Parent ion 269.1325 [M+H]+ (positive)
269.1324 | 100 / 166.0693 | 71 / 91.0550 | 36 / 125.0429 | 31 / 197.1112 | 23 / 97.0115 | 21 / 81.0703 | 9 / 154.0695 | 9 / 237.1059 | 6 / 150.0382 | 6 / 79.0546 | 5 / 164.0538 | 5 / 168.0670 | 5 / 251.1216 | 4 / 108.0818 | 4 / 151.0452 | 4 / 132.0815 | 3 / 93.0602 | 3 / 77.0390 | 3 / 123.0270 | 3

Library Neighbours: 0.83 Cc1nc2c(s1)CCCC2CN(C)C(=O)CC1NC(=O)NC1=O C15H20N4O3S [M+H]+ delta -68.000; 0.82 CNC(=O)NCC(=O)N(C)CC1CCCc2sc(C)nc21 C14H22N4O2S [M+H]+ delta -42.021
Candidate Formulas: C11H14F2N6 (+1.6 ppm), C13H20N2O2S (+2.5 ppm), C11H25O3PS (-3.7 ppm), C8H21ClN6S (+5.7 ppm); 18 CHNOPSFCl formulas within 10 ppm
Formula: C13H20N2O2S
Fragments: 197.1112 C10H17N2S+, 166.0693 C9H12NS+, 125.0429 C7H9S+
Groups: amide, methoxy, thiazole
Smiles: COCC(=O)N(C)CC1CCCc2sc(C)nc21
Name: 2-methoxy-N-methyl-N-[(2-methyl-4,5,6,7-tetrahydro-1,3-benzothiazol-4-yl)methyl]acetamide
Instrument: Bruker timsTOF Pro 2
Collision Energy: stepped 20/40/60 eV
Ccs: 158.7
